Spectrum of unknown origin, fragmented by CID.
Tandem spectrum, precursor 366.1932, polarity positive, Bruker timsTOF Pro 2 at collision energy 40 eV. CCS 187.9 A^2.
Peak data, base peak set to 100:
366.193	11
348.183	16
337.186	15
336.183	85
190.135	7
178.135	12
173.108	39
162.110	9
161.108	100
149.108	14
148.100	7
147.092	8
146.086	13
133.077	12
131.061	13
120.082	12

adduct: [M+H]+
neutral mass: 365.1852
precursor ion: C20H24N5O2+
fragments: 348.183 C20H22N5O+; 336.183 C19H22N5O+; 173.108 C11H13N2+; 161.108 C10H13N2+; 149.108 C9H13N2+
neutral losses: H2O (water) to 348.183; CH2O (formaldehyde) to 336.183
formula: C20H23N5O2
rdbe: 12
groups: amide, benzene ring, imidazole, pyrazole
smiles: Cn1cnc2c1CCN(C(=O)Cc1ccc3cn[nH]c3c1)C21CCOCC1
